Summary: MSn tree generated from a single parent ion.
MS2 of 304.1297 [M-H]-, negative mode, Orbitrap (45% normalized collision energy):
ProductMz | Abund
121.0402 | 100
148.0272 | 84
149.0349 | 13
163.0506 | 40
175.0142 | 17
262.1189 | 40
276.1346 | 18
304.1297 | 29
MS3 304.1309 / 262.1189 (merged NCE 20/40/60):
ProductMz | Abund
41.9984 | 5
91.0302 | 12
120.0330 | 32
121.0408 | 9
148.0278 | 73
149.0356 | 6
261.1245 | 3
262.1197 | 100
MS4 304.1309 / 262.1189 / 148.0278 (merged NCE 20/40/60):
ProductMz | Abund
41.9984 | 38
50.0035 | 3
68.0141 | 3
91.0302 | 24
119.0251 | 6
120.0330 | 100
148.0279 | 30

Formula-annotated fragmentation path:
C15H18N3O4-, minus C2H2O gives C13H16N3O3-, minus C6H12NO gives C7H4N2O2-
1. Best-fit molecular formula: C15H19N3O4
2. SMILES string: NC(C(=O)Nc1ccc2c(c1)OCC(=O)N2)C1CCOCC1
